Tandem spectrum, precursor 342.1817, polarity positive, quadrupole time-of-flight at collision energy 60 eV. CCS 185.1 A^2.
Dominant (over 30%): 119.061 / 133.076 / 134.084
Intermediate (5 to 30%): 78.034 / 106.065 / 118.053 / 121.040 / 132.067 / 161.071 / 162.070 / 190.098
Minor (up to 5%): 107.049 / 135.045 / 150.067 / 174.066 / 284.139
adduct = [M+H]+
formula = C19H23N3O3
smiles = COc1cccc(CCNC(=O)c2ccc(NC3CC3)nc2)c1OC
name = 6-(cyclopropylamino)-N-[2-(2,3-dimethoxyphenyl)ethyl]pyridine-3-carboxamide
